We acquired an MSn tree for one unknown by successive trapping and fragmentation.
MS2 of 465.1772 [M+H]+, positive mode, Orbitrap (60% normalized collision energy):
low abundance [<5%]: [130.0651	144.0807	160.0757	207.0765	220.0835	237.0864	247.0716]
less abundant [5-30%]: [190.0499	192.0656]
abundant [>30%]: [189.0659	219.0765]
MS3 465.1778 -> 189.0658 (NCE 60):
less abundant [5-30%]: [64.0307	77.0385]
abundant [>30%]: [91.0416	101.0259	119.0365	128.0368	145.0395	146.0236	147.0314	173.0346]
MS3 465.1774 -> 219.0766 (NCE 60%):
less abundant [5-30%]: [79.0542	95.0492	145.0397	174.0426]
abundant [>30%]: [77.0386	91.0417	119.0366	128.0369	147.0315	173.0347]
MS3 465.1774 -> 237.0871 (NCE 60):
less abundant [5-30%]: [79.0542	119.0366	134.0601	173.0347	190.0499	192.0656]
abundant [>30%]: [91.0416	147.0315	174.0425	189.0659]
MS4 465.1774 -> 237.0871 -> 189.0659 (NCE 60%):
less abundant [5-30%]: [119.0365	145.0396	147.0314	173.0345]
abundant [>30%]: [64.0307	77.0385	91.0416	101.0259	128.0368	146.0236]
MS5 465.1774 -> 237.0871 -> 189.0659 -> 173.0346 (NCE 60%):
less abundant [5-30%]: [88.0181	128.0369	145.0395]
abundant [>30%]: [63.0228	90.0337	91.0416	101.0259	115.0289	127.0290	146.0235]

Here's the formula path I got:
C24H25N4O6+ -(C14H16N2O4)-> C10H9N2O2+
C24H25N4O6+ -(C13H14N2O3)-> C11H11N2O3+
1. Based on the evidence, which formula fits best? C24H24N4O6
2. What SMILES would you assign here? COC(=O)C(Cc1c[nH]c2ccccc12)NC(=O)Cn1cnc2cc(OC)c(OC)cc2c1=O
